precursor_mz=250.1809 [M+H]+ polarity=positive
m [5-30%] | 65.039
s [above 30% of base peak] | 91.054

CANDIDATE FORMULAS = C8H23N7S (+0.2 ppm), C15H23NO2 (+3.0 ppm), C10H24ClN5 (+6.4 ppm), C8H20FN7O (+9.2 ppm); 5 CHNOPSFCl formulas within 10 ppm
FORMULA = C15H23NO2
DIAGNOSTIC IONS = 91.054 = benzyl/tropylium
SMILES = CCCC(C(=O)N(CC)CCO)c1ccccc1
INSTRUMENT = Bruker timsTOF Pro 2
COLLISION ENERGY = 60 eV
CCS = 158.4
